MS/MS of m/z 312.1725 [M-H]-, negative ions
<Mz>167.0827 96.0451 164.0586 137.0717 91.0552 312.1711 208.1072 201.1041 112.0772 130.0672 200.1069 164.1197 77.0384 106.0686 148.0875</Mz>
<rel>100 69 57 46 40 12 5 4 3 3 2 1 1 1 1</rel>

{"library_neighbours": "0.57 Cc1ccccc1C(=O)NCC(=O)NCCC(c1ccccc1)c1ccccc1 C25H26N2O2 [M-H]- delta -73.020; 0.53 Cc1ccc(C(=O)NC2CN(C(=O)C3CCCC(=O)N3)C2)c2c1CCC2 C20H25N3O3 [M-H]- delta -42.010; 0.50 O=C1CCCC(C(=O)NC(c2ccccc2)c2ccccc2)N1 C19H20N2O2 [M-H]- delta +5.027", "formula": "C18H23N3O2", "precursor_ion": "C18H22N3O2-", "fragments": "208.1072 C10H14N3O2-, 167.0827 C8H11N2O2-, 164.0586 C8H8N2O2-, 137.0717 C7H9N2O-, 96.0451 C5H6NO-, 91.0552 C7H7-", "smiles": "CCN(CCc1ccccc1)C(=O)Nc1c(C)noc1C1CC1", "instrument": "Bruker timsTOF Pro 2", "collision_energy": "20/40/60 eV combined", "ccs": "180.3"}
